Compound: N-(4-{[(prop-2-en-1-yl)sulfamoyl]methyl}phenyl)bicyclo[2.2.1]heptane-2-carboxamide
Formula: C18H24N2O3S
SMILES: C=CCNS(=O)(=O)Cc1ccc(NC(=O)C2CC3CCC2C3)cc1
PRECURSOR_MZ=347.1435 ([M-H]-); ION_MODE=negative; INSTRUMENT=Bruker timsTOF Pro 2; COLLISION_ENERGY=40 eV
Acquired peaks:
63.9630:801[O2S-] 64.9716:346[HO2S-] 119.0040:88[C3H5NO2S-] 120.0131:999[C3H6NO2S-] 227.1310:209[C15H17NO-] 228.1401:790[C15H18NO-] 241.1348:221 283.1802:159
CCS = 187.8
